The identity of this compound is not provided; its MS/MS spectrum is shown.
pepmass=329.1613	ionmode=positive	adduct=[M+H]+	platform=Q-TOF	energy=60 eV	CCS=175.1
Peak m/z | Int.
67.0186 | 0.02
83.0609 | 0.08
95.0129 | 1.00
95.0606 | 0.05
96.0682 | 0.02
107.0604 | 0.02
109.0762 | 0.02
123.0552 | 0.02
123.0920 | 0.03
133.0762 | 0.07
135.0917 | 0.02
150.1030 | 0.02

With [M+H]+ as the ion type, we get M = 329.1613 - 1.0073 = 328.1540.
At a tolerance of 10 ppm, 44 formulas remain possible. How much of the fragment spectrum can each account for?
C10H20N10OS -0.6 ppm, 100%
C17H20N4O3 +1.5 ppm, 100%
C14H21FN4O4 -2.0 ppm, 100%
Candidate C17H20N4O3 preferred (+1.5 ppm, RDBE 10); candidates such as C10H20N10OS achieve the same coverage only with more heteroatom kinds.
Taking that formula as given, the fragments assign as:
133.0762 C8H9N2+, loss of C9H12N2O3
95.0606 C5H7N2+, loss of C12H14N2O3
95.0129 C5H3O2+, loss of C12H18N4O
83.0609 C4H7N2+, loss of C13H14N2O3
These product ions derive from Cn1ccnc1C1C(NC(=O)c2ccoc2)CCC(=O)N1C1CC1, molecular formula C17H20N4O3.
Spatial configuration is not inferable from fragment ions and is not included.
